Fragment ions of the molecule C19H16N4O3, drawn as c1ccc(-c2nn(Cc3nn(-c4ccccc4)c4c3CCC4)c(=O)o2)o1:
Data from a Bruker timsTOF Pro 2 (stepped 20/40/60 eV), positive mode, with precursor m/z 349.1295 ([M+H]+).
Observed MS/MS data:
77.039/8;104.050/4;117.058/7;129.066/4;130.066/6;155.066/4;156.080/15;168.075/6;169.078/4;170.094/6;182.085/5;183.092/9;197.108/100;212.119/4;277.141/5;305.140/14;349.130/55
